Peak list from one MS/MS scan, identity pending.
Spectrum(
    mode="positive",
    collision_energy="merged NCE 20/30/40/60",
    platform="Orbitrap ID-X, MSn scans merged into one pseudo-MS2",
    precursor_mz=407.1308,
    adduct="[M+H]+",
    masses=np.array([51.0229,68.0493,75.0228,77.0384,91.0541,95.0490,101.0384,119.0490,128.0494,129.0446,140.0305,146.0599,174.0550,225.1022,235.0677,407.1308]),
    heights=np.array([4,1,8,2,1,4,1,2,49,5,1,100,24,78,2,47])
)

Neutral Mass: 406.1241
Formula: C22H16F2N4O2
Rdbe: 16
Groups: amide, benzene ring, pyridine, pyrrolidine, aryl fluoride
Smiles: O=C(c1nccc2ccccc12)N1CCCC1c1nc(-c2ccc(F)cc2F)no1
Name: 1-{2-[3-(2,4-DIFLUOROPHENYL)-1,2,4-OXADIAZOL-5-YL]PYRROLIDINE-1-CARBONYL}ISOQUINOLINE
